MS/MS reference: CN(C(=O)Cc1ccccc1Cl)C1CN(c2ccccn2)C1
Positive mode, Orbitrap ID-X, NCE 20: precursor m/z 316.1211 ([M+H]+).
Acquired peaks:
M/Z;RA
133.0759;0.316
164.1183;0.050
166.0419;0.025
298.1108;0.022
316.1210;1.000
